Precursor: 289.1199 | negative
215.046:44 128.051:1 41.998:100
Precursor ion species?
[M-H]-
Formula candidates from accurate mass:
C15H18N2O4 (+1.8 ppm), C18H17F3 (-3.6 ppm), C10H19ClN6O2 (+4.7 ppm); 15 CHNOPSFCl formulas within 5 ppm
Formula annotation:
C15H18N2O4
Assign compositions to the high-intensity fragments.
215.046 C11H7N2O3-; 41.998 CNO-
double_bond_equivalents:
8
Give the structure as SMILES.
CC(C)(C)OC(=O)NC(CC(=O)O)c1ccc(C#N)cc1
Which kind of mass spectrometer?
Orbitrap ID-X, MSn scans merged into one pseudo-MS2
CE:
stepped or merged NCE 15/20/40/60
